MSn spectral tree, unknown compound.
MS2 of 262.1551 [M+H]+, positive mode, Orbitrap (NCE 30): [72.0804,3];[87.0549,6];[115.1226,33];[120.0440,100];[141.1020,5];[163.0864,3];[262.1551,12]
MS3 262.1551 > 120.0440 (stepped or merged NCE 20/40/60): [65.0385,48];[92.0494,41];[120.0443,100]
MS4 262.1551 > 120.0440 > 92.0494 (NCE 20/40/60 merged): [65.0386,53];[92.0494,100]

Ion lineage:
C14H20N3O2+ -(C7H14N2O)-> C7H6NO+ -(CO)-> C6H6N+
Formula	C14H19N3O2
Smiles	CCCC1C(=O)NCCN1C(=O)Cc1ccncc1
